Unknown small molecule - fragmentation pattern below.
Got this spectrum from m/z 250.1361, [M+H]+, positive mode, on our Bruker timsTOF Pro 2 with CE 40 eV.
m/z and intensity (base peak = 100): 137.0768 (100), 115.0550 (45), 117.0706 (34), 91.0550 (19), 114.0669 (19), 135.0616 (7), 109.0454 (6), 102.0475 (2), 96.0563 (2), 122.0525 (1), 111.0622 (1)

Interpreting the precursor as [M+H]+ gives M = 250.1361 - 1.0073, i.e. 249.1288 Da.
A 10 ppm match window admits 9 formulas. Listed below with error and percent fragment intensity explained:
C15H20ClN +1.6 ppm, 42%
C13H16FN3O +4.3 ppm, 99%
C13H19N3S -4.6 ppm, 43%
C16H15N3 +8.9 ppm, 43%
C8H16F5N3 +9.6 ppm, 42%
Evidence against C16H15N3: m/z 137.0768 is matched only by C9H10F+ from C13H16FN3O.
Fragment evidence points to C13H16FN3O; deviation +4.3 ppm, 7 rings plus double bonds.
Consistent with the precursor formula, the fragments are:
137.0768 C9H10F+, loss of C4H7N3O
135.0616 C9H8F+, loss of C4H9N3O
114.0669 C4H8N3O+, loss of C9H9F
109.0454 C7H6F+, loss of C6H11N3O; fluorobenzyl
Bond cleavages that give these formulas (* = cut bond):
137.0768 *C(C)c1ccc(F)cc1C
135.0616 *C(C)c1ccc(F)cc1C
114.0669 *n1cc(CCO)nn1
109.0454 *c1ccc(F)cc1C
Hence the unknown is CC(c1ccc(F)cc1C)n1cc(CCO)nn1, corresponding to C13H16FN3O.
